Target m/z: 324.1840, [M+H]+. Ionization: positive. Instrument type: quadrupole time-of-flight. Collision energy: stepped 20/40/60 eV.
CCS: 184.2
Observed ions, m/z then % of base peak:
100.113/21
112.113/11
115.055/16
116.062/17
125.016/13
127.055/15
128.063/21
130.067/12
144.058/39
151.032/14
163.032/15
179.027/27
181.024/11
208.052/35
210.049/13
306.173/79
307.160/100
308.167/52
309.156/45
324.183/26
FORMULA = C17H26ClN3O
SMILES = CCC(N)(CC)CNC(=O)C1CNCC1c1ccc(Cl)cc1
